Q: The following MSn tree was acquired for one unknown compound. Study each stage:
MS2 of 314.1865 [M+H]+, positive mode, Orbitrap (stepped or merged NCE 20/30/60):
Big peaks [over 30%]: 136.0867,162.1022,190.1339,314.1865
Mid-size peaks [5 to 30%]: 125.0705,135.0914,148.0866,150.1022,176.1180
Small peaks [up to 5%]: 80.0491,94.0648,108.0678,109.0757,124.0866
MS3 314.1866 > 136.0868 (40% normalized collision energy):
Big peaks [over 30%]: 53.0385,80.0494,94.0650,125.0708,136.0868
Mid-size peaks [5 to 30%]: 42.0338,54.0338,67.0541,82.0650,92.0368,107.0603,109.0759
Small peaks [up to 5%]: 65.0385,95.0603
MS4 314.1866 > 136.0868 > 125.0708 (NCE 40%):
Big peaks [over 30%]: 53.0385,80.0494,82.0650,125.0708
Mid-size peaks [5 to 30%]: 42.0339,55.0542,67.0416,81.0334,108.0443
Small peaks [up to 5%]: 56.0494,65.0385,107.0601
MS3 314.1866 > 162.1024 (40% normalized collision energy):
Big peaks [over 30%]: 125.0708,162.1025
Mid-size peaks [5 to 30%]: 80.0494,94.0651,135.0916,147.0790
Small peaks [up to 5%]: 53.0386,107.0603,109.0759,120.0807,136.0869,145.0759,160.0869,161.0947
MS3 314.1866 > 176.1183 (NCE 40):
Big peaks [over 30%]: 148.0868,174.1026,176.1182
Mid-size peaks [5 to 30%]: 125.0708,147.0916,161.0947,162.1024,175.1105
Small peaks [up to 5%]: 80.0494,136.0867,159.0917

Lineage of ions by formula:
C18H24N3O2+ -(C11H14O2)-> C7H10N3+
C18H24N3O2+ -(C9H12O2)-> C9H12N3+
C18H24N3O2+ -(C8H10O2)-> C10H14N3+
formula: C18H23N3O2
smiles: COc1ccc(OC2CCN(c3ncc(C)c(C)n3)CC2)cc1
